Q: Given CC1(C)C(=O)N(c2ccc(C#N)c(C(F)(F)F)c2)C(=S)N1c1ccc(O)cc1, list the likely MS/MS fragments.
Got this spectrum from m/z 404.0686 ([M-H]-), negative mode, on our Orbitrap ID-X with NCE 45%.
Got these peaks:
m/z	intensidad	asignación
210.0273	100
118.0291	22
57.9750	8	CNS-
192.0476	3
133.0649	3
41.9979	2	CNO-
